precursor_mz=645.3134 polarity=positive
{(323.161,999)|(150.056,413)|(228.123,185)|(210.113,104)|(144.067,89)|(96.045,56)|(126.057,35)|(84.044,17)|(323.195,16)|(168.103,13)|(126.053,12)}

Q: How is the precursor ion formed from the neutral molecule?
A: [2M+H]+
Q: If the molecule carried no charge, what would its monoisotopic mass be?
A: 322.1529
Q: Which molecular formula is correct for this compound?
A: C16H22N2O5
Q: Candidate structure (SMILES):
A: O=C(O)CCN(C(=O)CCn1ccccc1=O)C1CCOCC1
Q: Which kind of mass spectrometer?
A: Bruker timsTOF Pro 2
Q: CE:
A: 20/40/60 eV combined
Q: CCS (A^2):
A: 243.1
